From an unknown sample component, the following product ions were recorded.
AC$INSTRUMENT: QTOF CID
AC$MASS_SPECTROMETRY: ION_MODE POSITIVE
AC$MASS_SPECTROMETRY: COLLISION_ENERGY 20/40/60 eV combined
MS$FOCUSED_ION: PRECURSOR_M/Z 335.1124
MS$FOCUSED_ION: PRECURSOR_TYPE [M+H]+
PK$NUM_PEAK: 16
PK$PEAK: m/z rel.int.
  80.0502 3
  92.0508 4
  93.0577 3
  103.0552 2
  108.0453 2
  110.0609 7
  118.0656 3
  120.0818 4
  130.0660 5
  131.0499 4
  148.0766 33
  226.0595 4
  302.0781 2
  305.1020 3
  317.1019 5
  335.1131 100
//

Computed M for [M+H]+: 335.1124 - 1.0073 = 334.1051
Against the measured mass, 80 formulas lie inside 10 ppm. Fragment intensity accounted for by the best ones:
C11H11FN10O2 +0.2 ppm, 100%
C13H14F4N4O2 -0.5 ppm, 100%
C16H13F3N4O +2.9 ppm, 100%
Both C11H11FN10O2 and C16H13F3N4O rationalize the MS/MS pattern to the same extent, and the correct formula is C16H13F3N4O (+2.9 ppm, RDBE 11).
Explained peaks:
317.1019 C16H12F3N4+, loss of water (H2O)
226.0595 C10H7F3N3+, loss of C6H7NO
148.0766 C9H10NO+, loss of C7H4F3N3
131.0499 C9H7O+, loss of C7H7F3N4
110.0609 C6H8NO+, loss of C10H6F3N3
Assign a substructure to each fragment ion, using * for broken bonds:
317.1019 *CCC(Nc1nc(C(F)(F)F)ccc1C#N)C(*)c1cccnc1
226.0595 *CCC(*)Nc1nc(C(F)(F)F)ccc1C#N
148.0766 *C1CCOC1c1cccnc1
110.0609 *OC(*)c1cccnc1
Assigned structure N#Cc1ccc(C(F)(F)F)nc1NC1CCOC1c1cccnc1; molecular formula C16H13F3N4O.
